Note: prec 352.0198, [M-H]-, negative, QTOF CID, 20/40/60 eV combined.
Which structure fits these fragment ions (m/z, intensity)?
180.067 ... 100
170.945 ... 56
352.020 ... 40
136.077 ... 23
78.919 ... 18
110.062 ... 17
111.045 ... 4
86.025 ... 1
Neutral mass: 353.0263. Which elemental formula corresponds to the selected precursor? C15H15BrNO4-. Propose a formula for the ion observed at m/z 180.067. C9H10NO3-. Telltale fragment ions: 78.919 = bromide. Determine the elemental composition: C15H16BrNO4. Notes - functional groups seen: carboxylic acid; amide; benzene ring; aryl bromide. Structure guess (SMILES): O=C(NCC(Oc1ccc(Br)cc1)C(=O)O)C1CC=CC1.
